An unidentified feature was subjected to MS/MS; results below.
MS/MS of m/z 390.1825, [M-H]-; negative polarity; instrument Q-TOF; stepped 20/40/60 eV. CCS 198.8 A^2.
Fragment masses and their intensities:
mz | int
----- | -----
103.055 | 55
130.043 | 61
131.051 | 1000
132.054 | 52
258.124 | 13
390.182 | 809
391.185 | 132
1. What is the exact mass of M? 391.1896
2. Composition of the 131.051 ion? C9H7O-
3. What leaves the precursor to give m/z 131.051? C14H17N3O2
4. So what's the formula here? C23H25N3O3
5. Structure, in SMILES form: NC(=O)C1CCN(Cc2cccc(NC(=O)C3=Cc4ccccc4OC3)c2)CC1
6. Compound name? 1-{[3-(2H-chromene-3-amido)phenyl]methyl}piperidine-4-carboxamide
